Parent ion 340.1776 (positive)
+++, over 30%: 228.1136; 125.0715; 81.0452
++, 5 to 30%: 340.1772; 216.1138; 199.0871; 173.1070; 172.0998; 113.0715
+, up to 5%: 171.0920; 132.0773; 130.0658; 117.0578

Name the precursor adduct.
[M+H]+
Calc. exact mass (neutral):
339.1695
Composition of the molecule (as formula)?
C18H21N5O2
Structure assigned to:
4-(3,5-dimethyl-1H-pyrazol-1-yl)-N-{[1-(2-hydroxyethyl)-1H-pyrazol-4-yl]methyl}benzamide
Enter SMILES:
Cc1cc(C)n(-c2ccc(C(=O)NCc3cnn(CCO)c3)cc2)n1
MS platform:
Bruker timsTOF Pro 2
Energy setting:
20/40/60 eV combined
Collision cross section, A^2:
175.0
